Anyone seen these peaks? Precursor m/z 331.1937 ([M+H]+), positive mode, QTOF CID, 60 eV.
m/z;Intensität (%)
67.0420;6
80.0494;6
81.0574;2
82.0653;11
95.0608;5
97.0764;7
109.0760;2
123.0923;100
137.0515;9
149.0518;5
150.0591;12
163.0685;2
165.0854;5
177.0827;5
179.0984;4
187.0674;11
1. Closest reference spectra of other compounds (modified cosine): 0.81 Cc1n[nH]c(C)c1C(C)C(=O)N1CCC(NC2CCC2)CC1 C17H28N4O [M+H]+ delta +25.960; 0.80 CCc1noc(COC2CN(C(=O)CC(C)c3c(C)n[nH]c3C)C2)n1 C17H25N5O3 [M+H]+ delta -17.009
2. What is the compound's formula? C18H23FN4O
3. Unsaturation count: 9
4. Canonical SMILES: Cc1cc(C)n(C(C)C(=O)Nc2c(F)cccc2N2CCCC2)n1
